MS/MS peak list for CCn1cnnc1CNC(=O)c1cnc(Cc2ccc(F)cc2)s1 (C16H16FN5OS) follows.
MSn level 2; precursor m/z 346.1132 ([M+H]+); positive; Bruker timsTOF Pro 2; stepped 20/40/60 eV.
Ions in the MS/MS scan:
[
109.0451:100 (C7H6F+)
346.1140:72 (C16H17FN5OS+)
192.0285:40 (C10H7FNS+)
220.0235:37 (C11H7FNOS+)
110.0717:14 (C5H8N3+)
98.0715:3 (C4H8N3+)
153.0777:3 (C6H9N4O+)
222.0202:2
194.0252:2
83.0292:2
194.0440:2 (C10H9FNS+)
127.0985:2 (C5H11N4+)
]
Ion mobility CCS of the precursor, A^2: 189.1
